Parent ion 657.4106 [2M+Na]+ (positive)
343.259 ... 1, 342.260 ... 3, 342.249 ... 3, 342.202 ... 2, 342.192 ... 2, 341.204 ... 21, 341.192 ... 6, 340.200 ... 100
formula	C18H27N3O2
instrument	Bruker timsTOF Pro 2
collision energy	20 eV
ccs	258.3
